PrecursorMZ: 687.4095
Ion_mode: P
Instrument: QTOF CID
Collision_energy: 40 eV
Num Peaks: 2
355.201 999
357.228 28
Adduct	[2M+Na]+
Formula	C19H28N2O3
Precursor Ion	C38H56N4NaO6+
